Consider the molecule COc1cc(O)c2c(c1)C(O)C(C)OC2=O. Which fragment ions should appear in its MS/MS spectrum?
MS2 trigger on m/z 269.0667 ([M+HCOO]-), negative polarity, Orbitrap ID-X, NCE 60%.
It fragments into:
    44.9978; 100 <CHO2->
    120.0215; 18 <C7H4O2->
    164.0115; 19 <C8H4O4->
